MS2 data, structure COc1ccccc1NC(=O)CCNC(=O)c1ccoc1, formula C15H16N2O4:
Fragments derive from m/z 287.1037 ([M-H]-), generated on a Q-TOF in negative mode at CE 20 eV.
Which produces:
- high: 110.0247 [C5H4NO2-] 176.0717 [C10H10NO2-] 287.1040 [C15H15N2O4-]
- mid: 107.0379 [C6H5NO-] 122.0615 [C7H8NO-] 144.0457 [C9H6NO-] 161.0483 [C9H7NO2-]
- low: 134.0255 [C7H4NO2-] 164.0707 [C9H10NO2-]
